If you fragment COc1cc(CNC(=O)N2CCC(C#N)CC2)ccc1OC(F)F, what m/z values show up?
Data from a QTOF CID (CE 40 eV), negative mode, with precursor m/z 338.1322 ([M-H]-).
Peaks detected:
#m/z|интенсивность (%)
78.035|15
107.062|100
109.077|11
117.024|14
132.042|9
136.039|10
145.017|31
150.055|9
158.016|10
163.026|50
173.041|29
173.043|26
174.020|10
213.023|88
213.027|20
228.047|34
